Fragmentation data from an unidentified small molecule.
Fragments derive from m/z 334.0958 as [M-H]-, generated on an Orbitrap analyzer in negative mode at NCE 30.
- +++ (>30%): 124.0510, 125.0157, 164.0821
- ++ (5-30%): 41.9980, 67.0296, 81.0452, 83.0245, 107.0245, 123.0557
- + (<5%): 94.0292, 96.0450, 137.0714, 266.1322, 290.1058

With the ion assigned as [M-H]-, the free molecule has mass 334.0958 + 1.0073 = 335.1031.
Of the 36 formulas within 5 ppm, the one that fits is C16H18ClN3O3 (-1.8 ppm, RDBE 9).
Peak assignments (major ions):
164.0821 C8H10N3O-, loss of C8H7ClO2
125.0157 C7H6Cl-, loss of C9H11N3O3
124.0510 C5H6N3O-, loss of C11H11ClO2
107.0245 C5H3N2O-, loss of C11H14ClNO2
81.0452 C4H5N2-, loss of C12H12ClNO3
67.0296 C3H3N2-, loss of C13H14ClNO3
41.9980 CNO-, loss of C15H17ClN2O2; cyanate
Substructures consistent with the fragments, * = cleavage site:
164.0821 *c1ccn(CC(=O)NC(*)(C)C)n1
125.0157 *Cc1ccccc1Cl
124.0510 *NC(=O)Cn1ccc(*)n1
81.0452 *Cn1ccc(*)n1
Everything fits CC(C)(Cc1ccccc1Cl)NC(=O)Cn1ccc(C(=O)O)n1, a C16H18ClN3O3 molecule.
